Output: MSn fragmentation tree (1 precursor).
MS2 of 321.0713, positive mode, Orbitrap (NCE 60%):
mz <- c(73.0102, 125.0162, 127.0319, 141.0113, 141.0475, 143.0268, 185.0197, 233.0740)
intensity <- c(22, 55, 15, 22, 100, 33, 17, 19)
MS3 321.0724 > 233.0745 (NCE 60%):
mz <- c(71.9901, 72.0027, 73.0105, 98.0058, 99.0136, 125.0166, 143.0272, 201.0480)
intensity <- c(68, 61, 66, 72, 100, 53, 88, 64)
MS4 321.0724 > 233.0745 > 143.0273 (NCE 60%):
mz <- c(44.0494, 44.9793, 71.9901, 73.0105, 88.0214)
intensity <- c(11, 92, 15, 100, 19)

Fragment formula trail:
C15H17N2O2S2+ -(C3H4OS)-> C12H13N2OS+ -(C7H6)-> C5H7N2OS+
Q: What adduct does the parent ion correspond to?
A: [M+H]+
Q: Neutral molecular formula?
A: C15H16N2O2S2
Q: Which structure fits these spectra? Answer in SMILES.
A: COc1ccccc1C1SC(C)C(=O)N1c1ncc(C)s1
